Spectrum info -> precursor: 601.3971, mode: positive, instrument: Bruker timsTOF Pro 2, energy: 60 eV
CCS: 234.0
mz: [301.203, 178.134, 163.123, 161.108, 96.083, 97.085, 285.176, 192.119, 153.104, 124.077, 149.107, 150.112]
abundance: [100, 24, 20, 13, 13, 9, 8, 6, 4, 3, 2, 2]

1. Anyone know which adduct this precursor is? [2M+H]+
2. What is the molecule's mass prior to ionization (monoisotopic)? 300.1950
3. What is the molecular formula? C17H24N4O
4. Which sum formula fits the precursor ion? C34H49N8O2+
5. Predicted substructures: amide; secondary amine; pyridine; pyrrolidine
6. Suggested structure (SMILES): CN(C)c1nccc2c1CN(C(=O)C13CCC1CNC3)CC2
